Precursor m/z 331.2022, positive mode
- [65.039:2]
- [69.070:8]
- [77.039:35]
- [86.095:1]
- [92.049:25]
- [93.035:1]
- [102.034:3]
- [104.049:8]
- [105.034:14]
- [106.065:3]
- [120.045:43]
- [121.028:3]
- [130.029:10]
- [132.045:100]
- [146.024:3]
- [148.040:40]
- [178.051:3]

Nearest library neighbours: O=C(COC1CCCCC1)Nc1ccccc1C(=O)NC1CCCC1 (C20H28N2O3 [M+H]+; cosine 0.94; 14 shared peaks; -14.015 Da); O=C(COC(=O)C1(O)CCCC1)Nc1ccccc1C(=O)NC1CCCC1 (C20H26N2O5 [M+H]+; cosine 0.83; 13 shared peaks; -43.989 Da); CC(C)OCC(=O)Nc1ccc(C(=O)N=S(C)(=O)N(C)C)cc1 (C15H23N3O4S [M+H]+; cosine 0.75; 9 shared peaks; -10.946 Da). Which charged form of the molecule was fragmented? [M+H]+. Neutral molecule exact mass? 330.1943. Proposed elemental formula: C19H26N2O3. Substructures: amide; benzene ring. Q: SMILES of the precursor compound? O=C(COC1CCCC1)Nc1ccccc1C(=O)NC1CCCC1. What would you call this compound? N-cyclopentyl-2-[2-(cyclopentyloxy)acetamido]benzamide. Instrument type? Bruker timsTOF Pro 2. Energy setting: 60 eV. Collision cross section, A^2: 187.5.
